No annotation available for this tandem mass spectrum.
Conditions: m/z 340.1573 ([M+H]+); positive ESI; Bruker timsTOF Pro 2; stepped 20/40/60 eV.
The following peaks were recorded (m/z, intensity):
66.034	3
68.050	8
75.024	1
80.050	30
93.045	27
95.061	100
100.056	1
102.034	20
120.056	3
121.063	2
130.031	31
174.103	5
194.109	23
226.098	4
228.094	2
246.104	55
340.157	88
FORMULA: C18H18FN5O
SMILES: N#Cc1cccc(C(=O)NCC2CC(F)CN2Cc2cncnc2)c1
